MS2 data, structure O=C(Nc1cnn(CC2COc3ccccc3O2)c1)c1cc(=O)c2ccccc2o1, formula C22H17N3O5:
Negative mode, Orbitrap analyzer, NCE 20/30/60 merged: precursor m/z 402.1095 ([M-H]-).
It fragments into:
145.0287|999 "C9H5O2-", 402.1089|491 "C22H16N3O5-", 108.0199|420 "C4H2N3O-", 101.0391|102 "C8H5-", 109.0289|96 "C6H5O2-", 256.0719|58 "C13H10N3O3-"
